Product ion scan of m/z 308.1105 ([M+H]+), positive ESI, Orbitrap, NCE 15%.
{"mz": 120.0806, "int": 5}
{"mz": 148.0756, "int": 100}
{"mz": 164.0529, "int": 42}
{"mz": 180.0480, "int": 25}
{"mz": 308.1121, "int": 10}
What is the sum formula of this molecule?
C19H17NOS
Major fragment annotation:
180.0480 C9H10NOS+; 164.0529 C9H10NS+; 120.0806 C8H10N+
Unsaturation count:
12
Assigned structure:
Cc1cccc(N(C)C(=S)Oc2ccc3ccccc3c2)c1
What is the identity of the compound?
tolnaftate
